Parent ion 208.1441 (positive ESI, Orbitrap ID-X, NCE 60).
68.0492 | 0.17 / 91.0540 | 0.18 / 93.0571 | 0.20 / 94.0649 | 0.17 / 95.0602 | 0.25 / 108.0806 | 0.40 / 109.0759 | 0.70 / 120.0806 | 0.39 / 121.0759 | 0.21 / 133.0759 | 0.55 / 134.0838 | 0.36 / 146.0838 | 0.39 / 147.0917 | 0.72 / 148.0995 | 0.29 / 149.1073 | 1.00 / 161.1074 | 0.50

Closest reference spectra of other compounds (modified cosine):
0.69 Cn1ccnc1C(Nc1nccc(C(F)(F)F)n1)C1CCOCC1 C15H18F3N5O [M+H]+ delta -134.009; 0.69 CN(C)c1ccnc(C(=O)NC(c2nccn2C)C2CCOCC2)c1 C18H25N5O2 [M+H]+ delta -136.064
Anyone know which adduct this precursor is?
[M+H]+
Formulas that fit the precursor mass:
C11H17N3O (-1.6 ppm)
What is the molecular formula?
C11H17N3O
Connectivity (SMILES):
C1CC2(CCO1)NCCc1c2ncn1C
